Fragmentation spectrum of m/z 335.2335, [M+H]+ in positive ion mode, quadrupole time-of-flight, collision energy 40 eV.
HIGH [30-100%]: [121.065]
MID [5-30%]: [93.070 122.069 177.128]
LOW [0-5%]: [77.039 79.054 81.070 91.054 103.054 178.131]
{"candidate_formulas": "C16H31FN2O4 (-1.7 ppm), C19H30N2O3 (+1.7 ppm), C19H30F4 (-6.4 ppm), C15H26N8O (+9.8 ppm); 16 CHNOPSFCl formulas within 10 ppm", "formula": "C19H30N2O3", "fragments": "177.128 C12H17O+; 121.065 C8H9O+; 93.070 C7H9+", "smiles": "CC(C)COc1ccc(CCNC(=O)NC2CCC(O)CC2)cc1"}
